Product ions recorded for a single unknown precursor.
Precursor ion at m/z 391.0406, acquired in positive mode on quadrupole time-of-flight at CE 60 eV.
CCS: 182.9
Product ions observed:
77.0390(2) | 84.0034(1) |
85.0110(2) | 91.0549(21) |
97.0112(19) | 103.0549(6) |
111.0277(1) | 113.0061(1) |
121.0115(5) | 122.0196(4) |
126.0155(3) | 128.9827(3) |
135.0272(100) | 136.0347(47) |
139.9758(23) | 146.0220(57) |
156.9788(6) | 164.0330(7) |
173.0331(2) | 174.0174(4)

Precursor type [M+H]+; M(neutral) = 391.0406 - 1.0073 = 390.0333 Da.
Mass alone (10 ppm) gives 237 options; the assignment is C15H13F3N2O3S2, error +3.5 ppm, RDBE 9.
Can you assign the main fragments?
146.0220 C6H3F3N+, loss of C9H11NO3S2
128.9827 C5H5S2+, loss of C10H9F3N2O3
Cleaved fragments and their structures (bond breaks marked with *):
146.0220 *c1ccc(C(F)(F)F)cn1
So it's CC1CC(NC(=O)c2ccc(C(F)(F)F)cn2)c2ccsc2S1(=O)=O, which fits C15H13F3N2O3S2.
